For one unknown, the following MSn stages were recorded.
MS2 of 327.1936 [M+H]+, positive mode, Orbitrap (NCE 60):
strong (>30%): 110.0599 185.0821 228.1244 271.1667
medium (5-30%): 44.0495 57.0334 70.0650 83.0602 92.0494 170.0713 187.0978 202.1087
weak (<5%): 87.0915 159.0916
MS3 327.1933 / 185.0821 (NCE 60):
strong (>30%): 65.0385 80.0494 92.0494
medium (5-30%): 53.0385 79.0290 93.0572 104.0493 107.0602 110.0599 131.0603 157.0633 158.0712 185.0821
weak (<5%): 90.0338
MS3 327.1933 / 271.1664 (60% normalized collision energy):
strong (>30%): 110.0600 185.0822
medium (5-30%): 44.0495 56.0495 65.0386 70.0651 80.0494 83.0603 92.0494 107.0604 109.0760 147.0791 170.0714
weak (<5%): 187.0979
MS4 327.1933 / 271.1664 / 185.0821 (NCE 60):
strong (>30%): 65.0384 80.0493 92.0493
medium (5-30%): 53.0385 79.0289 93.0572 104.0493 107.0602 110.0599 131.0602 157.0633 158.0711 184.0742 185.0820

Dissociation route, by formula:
C17H23N6O+, minus C7H14N2O gives C10H9N4+
C17H23N6O+, minus C3H4O gives C14H19N6+, minus C4H10N2 gives C10H9N4+
Elemental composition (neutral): C17H22N6O
In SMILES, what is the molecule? CCC(=O)N1CCN(c2ccc(Nc3cccc(C)n3)nn2)CC1
